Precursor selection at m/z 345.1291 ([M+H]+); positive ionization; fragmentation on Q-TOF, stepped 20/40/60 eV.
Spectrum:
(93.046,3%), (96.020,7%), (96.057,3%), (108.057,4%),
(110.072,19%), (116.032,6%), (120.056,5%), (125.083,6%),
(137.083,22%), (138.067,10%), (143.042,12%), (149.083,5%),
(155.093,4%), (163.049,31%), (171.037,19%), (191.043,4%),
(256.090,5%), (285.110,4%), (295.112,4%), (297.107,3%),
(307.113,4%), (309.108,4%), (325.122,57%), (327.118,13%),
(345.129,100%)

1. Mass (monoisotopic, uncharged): 344.1209
2. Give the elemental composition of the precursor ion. C13H16F3N6O2+
3. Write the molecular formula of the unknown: C13H15F3N6O2
4. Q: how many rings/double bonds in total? 8
5. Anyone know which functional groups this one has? amide, pyrazole, trifluoromethyl
6. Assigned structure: Cc1cn(CC(=O)NC2CCOC2c2ncn[nH]2)nc1C(F)(F)F
